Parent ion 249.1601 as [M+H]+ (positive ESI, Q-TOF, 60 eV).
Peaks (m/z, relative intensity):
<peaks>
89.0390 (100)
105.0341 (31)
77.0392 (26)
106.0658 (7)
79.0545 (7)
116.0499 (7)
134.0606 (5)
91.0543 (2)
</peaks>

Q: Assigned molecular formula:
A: C14H20N2O2
Q: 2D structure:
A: c1(CN)ccc(C(=O)N2CCCC2COC)cc1
